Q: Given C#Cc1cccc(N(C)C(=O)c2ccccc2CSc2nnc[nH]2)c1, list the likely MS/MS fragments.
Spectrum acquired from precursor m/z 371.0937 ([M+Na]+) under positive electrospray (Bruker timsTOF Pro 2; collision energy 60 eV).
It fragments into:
|| m/z || I || assignment ||
|| 91.055 || 1000 || C7H7+ ||
|| 204.081 || 622 ||  ||
|| 119.052 || 442 ||  ||
|| 232.078 || 384 ||  ||
|| 116.058 || 305 ||  ||
|| 115.054 || 304 || C9H7+ ||
|| 189.072 || 282 ||  ||
|| 177.073 || 191 ||  ||
CCS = 186.1
